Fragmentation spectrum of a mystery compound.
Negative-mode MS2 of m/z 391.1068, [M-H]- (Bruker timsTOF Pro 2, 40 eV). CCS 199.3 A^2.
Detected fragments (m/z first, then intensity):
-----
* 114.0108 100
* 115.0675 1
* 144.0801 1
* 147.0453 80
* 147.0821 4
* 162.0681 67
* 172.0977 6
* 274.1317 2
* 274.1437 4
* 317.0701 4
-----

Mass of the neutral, [M-H]- basis: 391.1068 + 1.0073 = 392.1141 Da
164 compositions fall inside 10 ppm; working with C19H21ClN2O5 (+0.5 ppm; RDBE 10).
Formulas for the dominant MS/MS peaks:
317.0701 C16H14ClN2O3-, loss of C3H6O2
147.0821 C10H11O-, loss of C9H9ClN2O4
147.0453 C9H7O2-, loss of C10H13ClN2O3
114.0108 C5H5ClN-, loss of C14H15NO5
Portions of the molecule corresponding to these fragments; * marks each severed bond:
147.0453 *Cc1cc(OC)c(OC)cc1*
114.0108 *c1cc(Cl)cn1C
Pretty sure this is 2-[2-(4-chloro-1-methyl-1H-pyrrole-2-carbonyl)-6,7-dimethoxy-1,2,3,4-tetrahydroisoquinolin-1-yl]acetic acid, C19H21ClN2O5, SMILES COc1cc2c(cc1OC)C(CC(=O)O)N(C(=O)c1cc(Cl)cn1C)CC2.
